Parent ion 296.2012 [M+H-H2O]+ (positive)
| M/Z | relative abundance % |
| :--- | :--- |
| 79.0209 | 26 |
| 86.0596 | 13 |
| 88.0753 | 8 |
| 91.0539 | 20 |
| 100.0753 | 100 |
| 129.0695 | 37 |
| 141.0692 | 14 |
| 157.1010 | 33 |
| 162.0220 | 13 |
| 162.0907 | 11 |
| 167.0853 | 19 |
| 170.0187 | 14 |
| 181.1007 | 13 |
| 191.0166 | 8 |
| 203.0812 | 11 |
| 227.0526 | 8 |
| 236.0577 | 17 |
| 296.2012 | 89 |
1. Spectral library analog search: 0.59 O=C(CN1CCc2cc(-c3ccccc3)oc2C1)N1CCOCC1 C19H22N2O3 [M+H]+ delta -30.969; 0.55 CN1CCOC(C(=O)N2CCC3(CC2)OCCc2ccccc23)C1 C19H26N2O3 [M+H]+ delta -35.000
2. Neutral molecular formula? C20H27NO2
3. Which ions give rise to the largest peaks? 167.0853 C13H11+, 157.1010 C12H13+, 129.0695 C10H9+, 100.0753 C5H10NO+, 91.0539 C7H7+
4. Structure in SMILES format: OC(CC#CCN1CCOCC1)(c1ccccc1)C1CCCC1
5. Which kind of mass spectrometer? Orbitrap ID-X
6. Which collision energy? 30% (normalized)
